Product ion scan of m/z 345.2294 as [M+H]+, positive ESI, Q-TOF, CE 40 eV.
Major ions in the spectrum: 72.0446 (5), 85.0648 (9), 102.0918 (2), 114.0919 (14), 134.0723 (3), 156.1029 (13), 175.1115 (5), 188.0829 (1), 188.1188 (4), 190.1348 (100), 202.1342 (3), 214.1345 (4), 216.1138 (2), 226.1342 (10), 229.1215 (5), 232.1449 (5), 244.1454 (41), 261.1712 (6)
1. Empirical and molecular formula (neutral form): C19H28N4O2
2. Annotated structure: c1cc2[nH]c(C(C)(C)C)nc2cc1NC(=O)CCNC(=O)C(C)(C)C
